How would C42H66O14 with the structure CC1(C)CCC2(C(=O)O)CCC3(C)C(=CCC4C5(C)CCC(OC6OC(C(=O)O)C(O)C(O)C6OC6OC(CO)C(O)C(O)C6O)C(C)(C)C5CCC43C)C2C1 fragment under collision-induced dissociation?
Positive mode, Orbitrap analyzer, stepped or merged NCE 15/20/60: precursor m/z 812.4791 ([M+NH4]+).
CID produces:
strong (>30%): 439.3567 [C30H47O2+]
medium (5-30%): 81.0700 [C6H9+] 95.0857 [C7H11+] 107.0858 [C8H11+] 109.1015 [C8H13+] 121.1014 [C9H13+] 145.0491 191.1791 [C14H23+] 201.1646 [C15H21+] 205.1949 [C15H25+] 247.1689 [C16H23O2+] 321.0816 [C12H17O10+]
